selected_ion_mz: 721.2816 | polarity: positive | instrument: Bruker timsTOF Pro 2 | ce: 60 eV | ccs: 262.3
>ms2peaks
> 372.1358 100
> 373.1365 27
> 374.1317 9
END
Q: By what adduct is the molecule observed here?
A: [2M+Na]+
Q: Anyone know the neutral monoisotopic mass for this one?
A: 349.1460
Q: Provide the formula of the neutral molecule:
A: C17H23N3O3S
